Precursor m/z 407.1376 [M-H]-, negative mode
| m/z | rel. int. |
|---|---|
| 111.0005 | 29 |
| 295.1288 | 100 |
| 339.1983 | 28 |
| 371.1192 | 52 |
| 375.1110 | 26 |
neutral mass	408.1452
formula	C20H25ClN2O5
fragments	375.1110 C19H20ClN2O4-, 295.1288 C14H19N2O5-, 111.0005 C6H4Cl-
neutral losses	CH4O (methanol) to 375.1110
class	Hydropyridines
smiles	C1(c2ccccc2Cl)C(C(=O)OC)=C(C)NC(COCCN)=C1C(=O)OCC
name	Levamlodipine
instrument	Orbitrap ID-X
collision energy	NCE 20%
